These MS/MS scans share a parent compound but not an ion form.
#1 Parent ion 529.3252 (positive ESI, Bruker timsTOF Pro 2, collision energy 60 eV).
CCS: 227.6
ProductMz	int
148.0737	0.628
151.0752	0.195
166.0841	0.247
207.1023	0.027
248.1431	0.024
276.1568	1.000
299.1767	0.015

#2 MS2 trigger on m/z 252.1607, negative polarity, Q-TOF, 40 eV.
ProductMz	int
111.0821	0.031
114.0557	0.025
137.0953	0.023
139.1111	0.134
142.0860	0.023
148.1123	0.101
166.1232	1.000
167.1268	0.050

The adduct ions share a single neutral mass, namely 253.1680 from 529.3252 as [2M+Na]+; 253.1680 from 252.1607 as [M-H]-.
formula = C14H23NO3
fragments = from the [M-H]- precursor, 166.1232 C10H16NO-; 148.1123 C10H14N-; 111.0821 C7H11O-
smiles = O=C(C1CCCCC1)N(CC(C)C(=O)O)C1CC1
